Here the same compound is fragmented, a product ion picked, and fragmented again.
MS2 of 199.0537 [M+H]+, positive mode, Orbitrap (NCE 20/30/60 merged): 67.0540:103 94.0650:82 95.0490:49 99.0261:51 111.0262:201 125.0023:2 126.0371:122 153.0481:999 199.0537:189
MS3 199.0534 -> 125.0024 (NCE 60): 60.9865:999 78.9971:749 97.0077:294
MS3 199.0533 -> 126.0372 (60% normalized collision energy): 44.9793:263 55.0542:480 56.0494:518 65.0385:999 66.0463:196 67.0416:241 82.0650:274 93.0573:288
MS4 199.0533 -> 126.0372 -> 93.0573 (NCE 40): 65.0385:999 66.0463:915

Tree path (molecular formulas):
C8H11N2O2S+ -(C2H3NO2)-> C6H8NS+ -(HS)-> C6H7N+
Formula: C8H10N2O2S
Smiles: Nc1nc2c(s1)CCCC2C(=O)O
